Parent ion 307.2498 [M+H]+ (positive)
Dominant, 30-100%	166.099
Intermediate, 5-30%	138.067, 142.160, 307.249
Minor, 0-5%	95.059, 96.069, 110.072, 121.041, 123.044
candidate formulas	C17H30N4O (+1.8 ppm), C16H34O5 (+6.2 ppm), C10H27FN10 (+6.9 ppm); 7 CHNOPSFCl formulas within 10 ppm
formula	C17H30N4O
smiles	CCC1CCC(N(C)C(=O)Nc2c(C)nn(CC)c2C)CC1
name	3-(1-ethyl-3,5-dimethyl-1H-pyrazol-4-yl)-1-(4-ethylcyclohexyl)-1-methylurea
instrument	Bruker timsTOF Pro 2
collision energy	stepped 20/40/60 eV
ccs	186.3
